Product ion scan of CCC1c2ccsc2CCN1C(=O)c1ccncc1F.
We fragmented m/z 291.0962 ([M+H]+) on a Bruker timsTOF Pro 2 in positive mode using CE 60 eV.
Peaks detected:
70.0221 3
78.0349 3
97.0329 100 C5H4FN+
98.0405 57 C5H5FN+
111.0269 4
111.0483 3
123.0267 4 C7H7S+
125.0277 4 C6H4FNO+
135.0273 2
138.0379 3
153.0464 5 C7H6FN2O+
Ion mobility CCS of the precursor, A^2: 170.9
